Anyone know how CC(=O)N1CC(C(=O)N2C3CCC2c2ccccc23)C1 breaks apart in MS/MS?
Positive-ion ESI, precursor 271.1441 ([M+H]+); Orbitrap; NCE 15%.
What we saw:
[55.0177, 23] = C3H3O+
[72.0442, 199] = C3H6NO+
[84.0442, 25] = C4H6NO+
[101.0708, 195] = C4H9N2O+
[102.0548, 288]
[114.0549, 145] = C5H8NO2+
[126.0549, 76] = C6H8NO2+
[129.0699, 438] = C10H9+
[143.0816, 1000] = C6H11N2O2+
[271.1457, 64]
